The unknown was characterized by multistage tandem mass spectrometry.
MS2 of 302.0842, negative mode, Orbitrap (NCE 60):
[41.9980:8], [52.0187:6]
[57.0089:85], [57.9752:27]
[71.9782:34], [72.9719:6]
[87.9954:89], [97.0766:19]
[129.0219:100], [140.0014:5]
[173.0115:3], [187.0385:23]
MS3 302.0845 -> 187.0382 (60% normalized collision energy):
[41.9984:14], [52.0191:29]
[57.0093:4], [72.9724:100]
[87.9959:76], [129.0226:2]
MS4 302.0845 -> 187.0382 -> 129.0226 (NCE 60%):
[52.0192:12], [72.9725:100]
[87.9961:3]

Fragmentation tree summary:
C11H17ClN5OS- -(C5H9NS)-> C6H8ClN4O- -(CH2N2O)-> C5H6ClN2-
Question: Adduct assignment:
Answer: [M-H]-
Question: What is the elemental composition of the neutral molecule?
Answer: C11H18ClN5OS
Question: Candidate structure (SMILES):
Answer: CCCCNC(=S)NNC(=O)c1c(Cl)c(C)nn1C
